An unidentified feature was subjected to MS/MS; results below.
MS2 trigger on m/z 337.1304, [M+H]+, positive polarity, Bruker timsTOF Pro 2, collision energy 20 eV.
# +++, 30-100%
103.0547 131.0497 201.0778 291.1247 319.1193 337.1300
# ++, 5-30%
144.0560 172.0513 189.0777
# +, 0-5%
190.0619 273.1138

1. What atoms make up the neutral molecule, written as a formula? C18H16N4O3
2. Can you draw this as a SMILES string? c1(C(CNC(=O)c2cc(-n3cccn3)ccn2)C(=O)O)ccccc1
